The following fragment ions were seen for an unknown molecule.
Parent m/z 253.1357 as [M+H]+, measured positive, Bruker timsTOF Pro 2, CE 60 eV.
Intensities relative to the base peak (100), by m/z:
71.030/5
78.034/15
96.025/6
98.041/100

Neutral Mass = 252.1274
Precursor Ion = C13H18FN2O2+
Formula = C13H17FN2O2
Rdbe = 6
Smiles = O=C(NC1CCC(CO)CC1)c1ccncc1F
